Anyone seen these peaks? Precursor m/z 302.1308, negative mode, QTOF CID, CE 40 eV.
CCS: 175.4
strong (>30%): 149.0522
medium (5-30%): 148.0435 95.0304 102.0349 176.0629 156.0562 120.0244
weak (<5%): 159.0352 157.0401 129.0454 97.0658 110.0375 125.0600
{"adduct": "[M-H]-", "formula": "C16H18FN3O2", "smiles": "CC(O)(C(=O)Nc1cnn(-c2ccccc2F)c1)C1CCC1"}
